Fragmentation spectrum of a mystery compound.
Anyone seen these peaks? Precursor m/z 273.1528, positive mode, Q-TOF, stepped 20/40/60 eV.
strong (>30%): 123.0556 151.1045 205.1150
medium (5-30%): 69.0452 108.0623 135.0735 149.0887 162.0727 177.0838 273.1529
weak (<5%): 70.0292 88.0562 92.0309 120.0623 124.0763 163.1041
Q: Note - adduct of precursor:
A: [M+H]+
Q: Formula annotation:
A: C12H18F2N4O
Q: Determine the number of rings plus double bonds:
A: 5
Q: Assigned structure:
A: O=C(CCn1cccn1)N1CCN(CC(F)F)CC1
